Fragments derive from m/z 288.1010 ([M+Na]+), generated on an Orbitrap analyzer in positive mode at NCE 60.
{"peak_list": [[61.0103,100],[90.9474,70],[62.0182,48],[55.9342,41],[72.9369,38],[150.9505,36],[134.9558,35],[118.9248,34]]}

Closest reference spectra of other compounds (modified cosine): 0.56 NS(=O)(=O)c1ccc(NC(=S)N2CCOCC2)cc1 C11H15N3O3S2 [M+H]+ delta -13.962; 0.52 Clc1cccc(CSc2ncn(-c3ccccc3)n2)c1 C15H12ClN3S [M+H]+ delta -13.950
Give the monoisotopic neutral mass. 265.1114
Which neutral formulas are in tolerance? C14H16FNO3 (+1.3 ppm), C12H18F3NS (+2.2 ppm), C9H17ClFN5O (+4.6 ppm); 8 CHNOPSFCl formulas within 5 ppm
MolecularFormula: C14H16FNO3
Anyone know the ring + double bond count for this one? 7
